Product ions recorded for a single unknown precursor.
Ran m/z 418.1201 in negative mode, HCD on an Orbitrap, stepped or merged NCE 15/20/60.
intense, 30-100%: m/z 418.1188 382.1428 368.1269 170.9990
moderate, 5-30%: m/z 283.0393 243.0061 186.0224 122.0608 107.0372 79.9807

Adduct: [M+Cl]-
Formula: C17H25N3O5S
Smiles: C=CCN1CCCC1CNC(=O)c1cc(S(N)(=O)=O)cc(OC)c1OC
Name: Veralipride
